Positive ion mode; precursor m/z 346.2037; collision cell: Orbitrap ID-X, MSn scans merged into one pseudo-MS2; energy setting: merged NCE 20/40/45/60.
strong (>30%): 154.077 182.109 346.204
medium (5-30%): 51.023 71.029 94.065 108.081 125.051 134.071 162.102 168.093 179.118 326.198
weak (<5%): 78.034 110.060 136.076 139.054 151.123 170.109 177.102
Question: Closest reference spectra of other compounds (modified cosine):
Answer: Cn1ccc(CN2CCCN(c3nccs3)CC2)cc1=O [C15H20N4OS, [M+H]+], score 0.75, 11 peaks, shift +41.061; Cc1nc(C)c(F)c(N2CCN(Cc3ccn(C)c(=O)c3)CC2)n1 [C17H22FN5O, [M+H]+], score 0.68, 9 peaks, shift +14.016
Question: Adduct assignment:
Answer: [M+H]+
Question: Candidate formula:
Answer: C18H24FN5O
Question: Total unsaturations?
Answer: 9
Question: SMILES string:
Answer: CCc1ncnc(N2CCCN(Cc3ccn(C)c(=O)c3)CC2)c1F
